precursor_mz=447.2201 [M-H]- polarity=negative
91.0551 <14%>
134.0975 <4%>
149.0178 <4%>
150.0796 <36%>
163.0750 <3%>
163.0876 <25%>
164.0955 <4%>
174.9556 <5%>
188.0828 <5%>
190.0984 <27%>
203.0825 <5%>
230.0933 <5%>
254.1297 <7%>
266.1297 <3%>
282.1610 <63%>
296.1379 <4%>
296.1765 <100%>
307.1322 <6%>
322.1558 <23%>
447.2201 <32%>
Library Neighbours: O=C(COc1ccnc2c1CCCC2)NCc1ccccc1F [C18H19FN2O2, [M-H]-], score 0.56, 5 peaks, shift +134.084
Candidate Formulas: C26H29FN4O2 (-0.2 ppm), C18H33FN6O4S (+1.3 ppm), C27H33N2O2P (-1.3 ppm), C18H36N6O3S2 (-3.7 ppm); 72 CHNOPSFCl formulas within 5 ppm
Formula: C26H29FN4O2
Smiles: CC(C)c1nc2c(c(=O)n1CC(=O)NCc1ccc(F)cc1)CCN(Cc1ccccc1)C2
Instrument: Orbitrap ID-X, MSn scans merged into one pseudo-MS2
Collision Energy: merged NCE 20/30/40/60
